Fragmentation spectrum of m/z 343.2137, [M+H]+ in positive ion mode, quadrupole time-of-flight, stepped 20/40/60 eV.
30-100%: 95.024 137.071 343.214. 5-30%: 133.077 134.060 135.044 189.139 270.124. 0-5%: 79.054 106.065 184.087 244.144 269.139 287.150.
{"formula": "C19H26N4O2", "smiles": "c1cc(NC(=O)c2ccn(C(C)C)n2)c(C)cc1C(=O)NC(C)CC"}
